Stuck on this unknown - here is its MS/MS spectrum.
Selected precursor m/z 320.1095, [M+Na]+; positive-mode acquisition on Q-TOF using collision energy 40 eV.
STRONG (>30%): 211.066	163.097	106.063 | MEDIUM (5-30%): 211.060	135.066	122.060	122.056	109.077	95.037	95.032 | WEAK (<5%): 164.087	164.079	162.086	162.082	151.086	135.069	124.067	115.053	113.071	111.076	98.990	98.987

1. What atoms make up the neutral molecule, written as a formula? C15H20FNO2S
2. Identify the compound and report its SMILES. CC(C(=O)NC1CCCC1)S(=O)Cc1ccc(F)cc1
